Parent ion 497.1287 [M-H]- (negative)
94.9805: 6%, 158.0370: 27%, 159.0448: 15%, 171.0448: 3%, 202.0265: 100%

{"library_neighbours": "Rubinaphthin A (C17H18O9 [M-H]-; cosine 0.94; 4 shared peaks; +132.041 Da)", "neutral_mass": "498.1373", "formula": "C22H26O13", "class": "Organic oxygen compounds > Organooxygen compounds > Carbohydrates and carbohydrate conjugates", "groups": "carboxylic acid, phenol, alcohol, glycoside, benzene ring", "smiles": "O=C(O)c1cc(OC2OC(COC3OCC(O)C(O)C3O)C(O)C(O)C2O)c2ccccc2c1O", "instrument": "Orbitrap ID-X", "collision_energy": "NCE 60%"}
